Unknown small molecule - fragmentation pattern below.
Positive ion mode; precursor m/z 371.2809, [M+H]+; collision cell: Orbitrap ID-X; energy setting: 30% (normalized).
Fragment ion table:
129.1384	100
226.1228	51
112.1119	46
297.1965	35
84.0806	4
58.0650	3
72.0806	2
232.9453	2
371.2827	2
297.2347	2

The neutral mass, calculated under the [M+H]+ assumption, is 371.2809 - 1.0073 = 370.2736 Da.
Searched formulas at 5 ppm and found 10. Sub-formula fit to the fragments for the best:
C14H36ClFN8 +0.2 ppm, 78%
C22H34N4O +1.0 ppm, 98%
C12H32F2N10O +2.1 ppm, 99%
Fragment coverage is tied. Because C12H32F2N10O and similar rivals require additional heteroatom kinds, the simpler C22H34N4O is chosen (+1.0 ppm; RDBE 8).
Annotated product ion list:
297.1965 C19H25N2O+, loss of C3H10N2
226.1228 C15H16NO+, loss of C7H19N3
129.1384 C7H17N2+, loss of C15H18N2O
112.1119 C7H14N+, loss of C15H21N3O
84.0806 C5H10N+, loss of C17H25N3O
58.0650 C3H8N+, loss of C19H27N3O
Substructures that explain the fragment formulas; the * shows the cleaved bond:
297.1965 *CCCCNCCCNC(=O)Cc1cccc2ccccc12
226.1228 *CCCNC(=O)Cc1cccc2ccccc12
129.1384 *CCCCNCCCN
58.0650 *CCCN
Chemotaxonomic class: Naphthalenes
Confirmed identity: Naspm, C22H34N4O, NCCCNCCCCNCCCNC(=O)Cc1cccc2ccccc12
